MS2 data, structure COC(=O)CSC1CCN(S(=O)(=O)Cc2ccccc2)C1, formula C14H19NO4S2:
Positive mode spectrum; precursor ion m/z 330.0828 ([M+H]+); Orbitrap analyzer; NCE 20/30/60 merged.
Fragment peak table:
Faint, 0-5%: 100.0211 [C4H6NS+]
Moderate, 5-30%: 68.0491 [C4H6N+] 70.0647 [C4H8N+] 120.0803 174.0581 [C7H12NO2S+]
Intense, 30-100%: 91.0538 [C7H7+] 266.1209
